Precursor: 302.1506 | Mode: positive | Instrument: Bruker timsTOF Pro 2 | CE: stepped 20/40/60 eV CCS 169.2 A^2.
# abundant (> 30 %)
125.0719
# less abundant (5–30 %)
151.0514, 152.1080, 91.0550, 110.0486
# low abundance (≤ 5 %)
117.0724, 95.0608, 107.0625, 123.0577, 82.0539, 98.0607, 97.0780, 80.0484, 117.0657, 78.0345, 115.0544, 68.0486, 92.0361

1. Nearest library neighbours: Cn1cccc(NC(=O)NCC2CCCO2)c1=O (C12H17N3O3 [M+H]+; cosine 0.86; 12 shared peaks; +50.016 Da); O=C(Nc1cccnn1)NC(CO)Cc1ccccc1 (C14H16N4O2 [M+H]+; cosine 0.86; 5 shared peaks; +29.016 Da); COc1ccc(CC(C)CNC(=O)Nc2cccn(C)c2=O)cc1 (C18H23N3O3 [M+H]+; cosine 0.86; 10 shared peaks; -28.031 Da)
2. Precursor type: [M+H]+
3. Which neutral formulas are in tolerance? C11H22F3N3OS (-0.8 ppm), C13H20FN3O4 (-1.5 ppm), C16H19N3O3 (+2.3 ppm), C14H24NO4P (-3.2 ppm), C9H24FN5OS2 (+8.9 ppm); 30 CHNOPSFCl formulas within 10 ppm
4. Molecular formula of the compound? C16H19N3O3
5. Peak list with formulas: 152.1080 C9H14NO+, 151.0514 C7H7N2O2+, 125.0719 C6H9N2O+, 117.0724 C9H9+, 110.0486 C5H6N2O+, 107.0625 C6H7N2+, 95.0608 C5H7N2+, 91.0550 C7H7+
6. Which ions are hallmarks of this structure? 91.0550 = benzyl/tropylium
7. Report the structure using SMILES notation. Cn1cccc(NC(=O)NC(CO)Cc2ccccc2)c1=O
